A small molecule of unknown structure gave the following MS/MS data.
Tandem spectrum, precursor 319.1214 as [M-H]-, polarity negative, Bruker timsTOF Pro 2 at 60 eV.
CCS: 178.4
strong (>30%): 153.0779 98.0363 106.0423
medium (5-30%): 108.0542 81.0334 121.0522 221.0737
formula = C15H17FN4O3
smiles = COc1ccc(CC(=O)NC2CCOC2c2ncn[nH]2)c(F)c1
